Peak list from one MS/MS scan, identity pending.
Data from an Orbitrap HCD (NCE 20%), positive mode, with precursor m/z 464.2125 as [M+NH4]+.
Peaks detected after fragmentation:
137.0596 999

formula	C20H30O11
smiles	CCC(C)(O)C(O)C(=O)OCc1ccc(OC2OC(CO)C(O)C(O)C2O)c(OC)c1
